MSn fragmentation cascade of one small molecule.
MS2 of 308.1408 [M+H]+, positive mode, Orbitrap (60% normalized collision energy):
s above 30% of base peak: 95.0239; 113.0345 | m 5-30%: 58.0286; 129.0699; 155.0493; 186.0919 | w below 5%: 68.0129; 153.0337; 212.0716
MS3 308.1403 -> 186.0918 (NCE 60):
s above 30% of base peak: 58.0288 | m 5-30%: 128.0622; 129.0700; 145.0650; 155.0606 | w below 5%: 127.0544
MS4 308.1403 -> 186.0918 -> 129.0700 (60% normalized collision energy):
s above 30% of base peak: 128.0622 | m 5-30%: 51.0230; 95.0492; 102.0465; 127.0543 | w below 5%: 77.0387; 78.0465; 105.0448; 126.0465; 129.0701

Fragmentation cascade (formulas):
C18H18N3O2+ -(C6H6N2O)-> C12H12NO+ -(C2H3NO)-> C10H9+
- Write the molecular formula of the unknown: C18H17N3O2
- Predicted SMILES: CNC(=O)c1ccc2cc(C3(O)CCn4cncc43)ccc2c1
- Which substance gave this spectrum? Orteronel
